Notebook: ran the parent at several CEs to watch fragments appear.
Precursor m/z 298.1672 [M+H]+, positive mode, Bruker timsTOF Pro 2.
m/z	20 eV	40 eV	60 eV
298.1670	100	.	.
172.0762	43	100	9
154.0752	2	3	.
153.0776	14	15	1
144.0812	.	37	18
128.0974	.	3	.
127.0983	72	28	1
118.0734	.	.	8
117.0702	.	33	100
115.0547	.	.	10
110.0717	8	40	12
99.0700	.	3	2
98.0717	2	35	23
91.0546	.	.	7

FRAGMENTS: 172.0762 C11H10NO+; 153.0776 C6H9N4O+; 144.0812 C10H10N+; 127.0983 C5H11N4+; 110.0717 C5H8N3+; 98.0717 C4H8N3+
FORMULA: C16H19N5O
SMILES: Cc1ccc2[nH]c(C(=O)NCc3nnc(C)n3C)cc2c1C
